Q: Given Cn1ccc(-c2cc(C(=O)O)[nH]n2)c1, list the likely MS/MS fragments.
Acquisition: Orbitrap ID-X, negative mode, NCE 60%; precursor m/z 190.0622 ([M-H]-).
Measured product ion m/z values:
{"mz_values": [40.019, 65.014, 80.050, 91.030], "intensity_values": [100, 98, 17, 37]}
